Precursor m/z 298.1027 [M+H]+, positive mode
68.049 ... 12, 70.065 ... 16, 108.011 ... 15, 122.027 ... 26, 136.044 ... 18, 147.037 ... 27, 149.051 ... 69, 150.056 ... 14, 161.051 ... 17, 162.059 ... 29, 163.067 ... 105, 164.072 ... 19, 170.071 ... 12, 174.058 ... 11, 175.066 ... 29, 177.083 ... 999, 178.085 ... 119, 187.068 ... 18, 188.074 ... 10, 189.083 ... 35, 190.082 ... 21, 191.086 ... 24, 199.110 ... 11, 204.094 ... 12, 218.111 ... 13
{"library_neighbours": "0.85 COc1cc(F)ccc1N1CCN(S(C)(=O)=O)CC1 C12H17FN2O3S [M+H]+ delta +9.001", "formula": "C13H16FN3O2S", "fragments": "189.083 C11H10FN2+; 177.083 C10H10FN2+; 163.067 C9H8FN2+; 149.051 C8H6FN2+", "smiles": "CS(=O)(=O)N1CCCN(c2ccc(C#N)cc2F)CC1", "instrument": "Bruker timsTOF Pro 2", "collision_energy": "40 eV", "ccs": "162.9"}
